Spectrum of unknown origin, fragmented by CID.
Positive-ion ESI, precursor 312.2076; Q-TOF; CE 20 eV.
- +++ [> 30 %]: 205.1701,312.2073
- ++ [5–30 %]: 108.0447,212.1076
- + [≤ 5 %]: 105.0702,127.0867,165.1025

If [M+H]+ is correct, the neutral compound is 312.2076 - 1.0073 = 311.2003 Da.
Considering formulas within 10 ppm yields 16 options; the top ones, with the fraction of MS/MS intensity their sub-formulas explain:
C19H25N3O +1.8 ppm, 100%
C16H26FN3O2 -1.9 ppm, 95%
C9H23F2N9O +3.1 ppm, 82%
C16H29N3OS -9.0 ppm, 95%
Consensus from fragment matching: C19H25N3O (+1.8 ppm error, RDBE 9).
Fragment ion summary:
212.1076 C14H14NO+, loss of C5H12N2
205.1701 C13H21N2+, loss of C6H5NO
108.0447 C6H6NO+, loss of C13H20N2
105.0702 C8H9+, loss of C11H17N3O
Match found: C19H25N3O / Cc1ccccc1CN1CCCN(C(=O)c2c[nH]cc2C)CC1
